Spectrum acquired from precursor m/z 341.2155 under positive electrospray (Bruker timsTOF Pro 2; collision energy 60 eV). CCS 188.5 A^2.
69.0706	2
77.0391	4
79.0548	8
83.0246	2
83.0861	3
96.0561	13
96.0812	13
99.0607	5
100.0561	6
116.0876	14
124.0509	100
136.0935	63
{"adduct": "[M+H]+", "formula": "C17H26F2N4O", "fragments": "136.0935 C6H12F2N+, 124.0509 C5H6N3O+, 116.0876 C6H11FN+", "smiles": "C(F)(F)C1CCN(C(=O)Nc2cc(C)n(C3CCCCC3)n2)CC1"}
